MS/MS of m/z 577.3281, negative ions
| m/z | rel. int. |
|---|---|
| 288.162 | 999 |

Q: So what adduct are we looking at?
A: [2M-H]-
Q: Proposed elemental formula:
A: C17H23NO3
Q: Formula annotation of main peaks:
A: 288.162 C17H22NO3-
Q: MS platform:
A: Bruker timsTOF Pro 2
Q: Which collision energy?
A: stepped 20/40/60 eV
Q: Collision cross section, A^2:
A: 233.8
